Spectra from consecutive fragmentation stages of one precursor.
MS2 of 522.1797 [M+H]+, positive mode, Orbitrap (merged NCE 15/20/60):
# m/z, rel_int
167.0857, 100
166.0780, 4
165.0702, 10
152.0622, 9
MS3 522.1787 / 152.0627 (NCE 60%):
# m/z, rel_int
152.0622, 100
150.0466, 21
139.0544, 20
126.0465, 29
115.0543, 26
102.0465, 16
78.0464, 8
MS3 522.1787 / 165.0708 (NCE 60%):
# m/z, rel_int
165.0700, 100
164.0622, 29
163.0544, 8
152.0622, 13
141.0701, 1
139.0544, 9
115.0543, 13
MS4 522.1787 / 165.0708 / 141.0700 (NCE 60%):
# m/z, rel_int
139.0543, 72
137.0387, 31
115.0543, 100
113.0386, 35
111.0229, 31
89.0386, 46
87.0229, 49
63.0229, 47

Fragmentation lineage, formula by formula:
C28H29ClN3O5+, minus C15H20ClN3O5 gives C13H9+, minus C2 gives C11H9+
Molecular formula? C28H28ClN3O5
Structure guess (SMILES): O=C(COCC(=O)N1CCN(C(c2ccccc2)c2ccccc2)CC1)Nc1ccc(Cl)cc1C(=O)O
